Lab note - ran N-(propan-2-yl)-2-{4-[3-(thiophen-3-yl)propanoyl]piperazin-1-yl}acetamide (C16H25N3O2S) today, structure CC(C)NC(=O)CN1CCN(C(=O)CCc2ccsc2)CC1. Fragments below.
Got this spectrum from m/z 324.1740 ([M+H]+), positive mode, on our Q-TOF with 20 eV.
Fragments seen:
strong (>30%): 324.1746 186.1608
medium (5-30%): 237.1065 197.0749 99.0924
weak (<5%): 211.1452
CCS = 178.2
